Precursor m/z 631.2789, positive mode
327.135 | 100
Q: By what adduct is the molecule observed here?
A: [2M+Na]+
Q: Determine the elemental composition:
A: C14H17FN6O
Q: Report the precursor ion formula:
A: C28H34F2N12NaO2+
Q: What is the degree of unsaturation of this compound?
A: 9
Q: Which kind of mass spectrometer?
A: Bruker timsTOF Pro 2
Q: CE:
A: 40 eV
Q: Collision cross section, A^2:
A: 250.4
